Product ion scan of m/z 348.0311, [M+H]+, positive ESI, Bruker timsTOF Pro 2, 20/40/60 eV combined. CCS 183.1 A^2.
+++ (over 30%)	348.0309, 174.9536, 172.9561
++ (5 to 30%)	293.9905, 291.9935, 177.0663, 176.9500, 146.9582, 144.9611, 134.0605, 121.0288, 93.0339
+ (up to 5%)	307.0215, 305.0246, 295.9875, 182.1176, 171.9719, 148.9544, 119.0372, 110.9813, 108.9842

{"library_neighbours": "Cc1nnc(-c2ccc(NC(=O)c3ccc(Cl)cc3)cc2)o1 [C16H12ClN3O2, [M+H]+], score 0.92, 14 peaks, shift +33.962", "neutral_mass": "347.0228", "candidate_formulas": "C16H11Cl2N3O2 (+2.9 ppm), C7H6F5N7O2S (+4.1 ppm), C9H5ClF3N9O (-5.6 ppm); 118 CHNOPSFCl formulas within 10 ppm", "formula": "C16H11Cl2N3O2", "fragments": "172.9561 C7H3Cl2O+, 144.9611 C6H3Cl2+, 108.9842 C6H2Cl+", "smiles": "Cc1nnc(-c2ccc(NC(=O)c3ccc(Cl)cc3Cl)cc2)o1"}
